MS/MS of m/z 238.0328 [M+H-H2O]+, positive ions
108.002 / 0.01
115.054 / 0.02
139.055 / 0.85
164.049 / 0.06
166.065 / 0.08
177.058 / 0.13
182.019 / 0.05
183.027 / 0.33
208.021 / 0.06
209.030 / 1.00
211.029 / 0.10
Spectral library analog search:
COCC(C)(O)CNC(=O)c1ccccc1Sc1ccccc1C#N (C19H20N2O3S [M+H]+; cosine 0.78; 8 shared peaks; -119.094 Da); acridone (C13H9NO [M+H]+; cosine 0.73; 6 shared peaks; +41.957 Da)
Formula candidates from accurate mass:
C7H9N7S2 (0.0 ppm), C14H9NO2S (+2.7 ppm), C11H8ClF2N3 (-5.5 ppm), C7H6FN7OS (+8.7 ppm); 24 CHNOPSFCl formulas within 10 ppm
Which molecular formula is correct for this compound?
C14H9NO2S
Moieties:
carboxylic acid; nitrile; benzene ring
Structure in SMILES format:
N#Cc1ccccc1Sc1ccc(C(=O)O)cc1
Instrument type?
Bruker timsTOF Pro 2
CE:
40 eV
Collision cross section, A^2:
149.6
